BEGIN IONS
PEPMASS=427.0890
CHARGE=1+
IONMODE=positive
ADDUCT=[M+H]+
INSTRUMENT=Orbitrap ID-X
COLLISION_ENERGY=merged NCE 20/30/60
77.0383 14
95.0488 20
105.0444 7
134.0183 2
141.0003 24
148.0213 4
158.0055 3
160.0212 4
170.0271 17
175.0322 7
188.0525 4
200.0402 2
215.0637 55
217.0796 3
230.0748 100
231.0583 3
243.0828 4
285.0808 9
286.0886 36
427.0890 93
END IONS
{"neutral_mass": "426.0820", "diagnostic_ions": "77.0383 = phenyl", "formula": "C20H18N4O3S2", "rdbe": "14", "smiles": "CCc1nc(-c2cccc(-c3noc(CNS(=O)(=O)c4ccccc4)n3)c2)cs1", "name": "N-({3-[3-(2-ETHYL-1,3-THIAZOL-4-YL)PHENYL]-1,2,4-OXADIAZOL-5-YL}METHYL)BENZENESULFONAMIDE"}
